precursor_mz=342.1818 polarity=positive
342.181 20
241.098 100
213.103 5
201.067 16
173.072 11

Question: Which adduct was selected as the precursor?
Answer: [M+H]+
Question: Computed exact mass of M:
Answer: 341.1739
Question: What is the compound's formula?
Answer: C19H23N3O3
Question: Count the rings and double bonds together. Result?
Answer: 10
Question: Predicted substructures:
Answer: amide, benzene ring, morpholine, pyrimidine
Question: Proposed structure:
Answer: CC1COCCN1C(=O)CCc1nc2ccccc2c(=O)n1C1CC1
Question: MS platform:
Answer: Bruker timsTOF Pro 2
Question: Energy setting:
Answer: 20/40/60 eV combined
Question: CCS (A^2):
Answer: 184.3
